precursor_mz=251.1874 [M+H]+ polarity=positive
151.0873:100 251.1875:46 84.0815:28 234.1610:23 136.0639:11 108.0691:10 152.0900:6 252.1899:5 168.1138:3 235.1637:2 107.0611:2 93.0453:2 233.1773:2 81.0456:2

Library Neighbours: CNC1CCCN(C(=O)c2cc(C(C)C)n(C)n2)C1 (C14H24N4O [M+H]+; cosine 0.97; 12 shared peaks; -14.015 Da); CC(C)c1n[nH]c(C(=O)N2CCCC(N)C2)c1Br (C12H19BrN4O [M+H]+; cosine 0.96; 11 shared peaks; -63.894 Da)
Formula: C13H22N4O
Fragments: 234.1610 C13H20N3O+; 168.1138 C8H14N3O+; 151.0873 C8H11N2O+; 136.0639 C7H8N2O+; 108.0691 C6H8N2+; 84.0815 C5H10N+
Neutral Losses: H3N (ammonia) to 234.1610
Diagnostic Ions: 84.0815 = tetrahydropyridinium (piperidine type)
Smiles: CC(C)c1cc(C(=O)N2CCCC(N)C2)nn1C
Instrument: Bruker timsTOF Pro 2
Collision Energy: 20/40/60 eV combined
Ccs: 162.0
